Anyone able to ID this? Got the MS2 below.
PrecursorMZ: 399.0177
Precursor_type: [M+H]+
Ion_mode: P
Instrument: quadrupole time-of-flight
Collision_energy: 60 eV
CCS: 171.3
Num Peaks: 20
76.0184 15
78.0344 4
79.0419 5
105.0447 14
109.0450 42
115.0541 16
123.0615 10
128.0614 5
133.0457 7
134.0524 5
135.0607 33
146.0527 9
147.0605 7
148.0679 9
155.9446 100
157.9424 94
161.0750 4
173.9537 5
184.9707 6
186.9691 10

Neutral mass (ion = [M+H]+): 399.0177 - 1.0073 = 398.0104 Da.
The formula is C16H16BrFN2O2S (+1.1 ppm, RDBE 9).
Fragments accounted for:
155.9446 C5H3BrN+, loss of C11H14FNO2S
135.0607 C9H8F+, loss of C7H9BrN2O2S
115.0541 C9H7+, loss of C7H10BrFN2O2S
109.0450 C7H6F+, loss of C9H11BrN2O2S; fluorobenzyl
76.0184 C5H2N+, loss of C11H15BrFNO2S
Each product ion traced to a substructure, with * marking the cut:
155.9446 *c1ncccc1Br
76.0184 *c1cccnc1*
All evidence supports C16H16BrFN2O2S with the connectivity CC1(c2ccc(F)cc2)CCN(S(=O)(=O)c2ncccc2Br)C1.
Note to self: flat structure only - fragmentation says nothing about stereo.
